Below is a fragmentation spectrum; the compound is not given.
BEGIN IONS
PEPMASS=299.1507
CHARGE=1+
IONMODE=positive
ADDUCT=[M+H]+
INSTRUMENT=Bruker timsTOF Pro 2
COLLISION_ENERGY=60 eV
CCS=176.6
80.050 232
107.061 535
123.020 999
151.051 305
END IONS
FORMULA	C16H18N4O2
SMILES	C=CCC(NC(=O)c1cnn2c1OCCC2)c1ccncc1
NAME	N-[1-(pyridin-4-yl)but-3-en-1-yl]-5H,6H,7H-pyrazolo[3,2-b][1,3]oxazine-3-carboxamide
